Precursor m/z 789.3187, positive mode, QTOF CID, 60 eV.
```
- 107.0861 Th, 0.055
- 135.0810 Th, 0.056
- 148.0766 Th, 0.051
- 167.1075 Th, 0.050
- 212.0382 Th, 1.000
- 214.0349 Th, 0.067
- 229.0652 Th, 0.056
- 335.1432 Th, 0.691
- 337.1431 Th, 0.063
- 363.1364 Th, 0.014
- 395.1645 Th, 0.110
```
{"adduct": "[2M+H]+", "formula": "C19H26N2O5S", "fragments": "212.0382 C9H10NO3S+, 135.0810 C9H11O+, 107.0861 C8H11+", "smiles": "COC(=O)C1CC2CCCCC2N1C(=O)c1ccc(S(=O)(=O)N(C)C)cc1"}
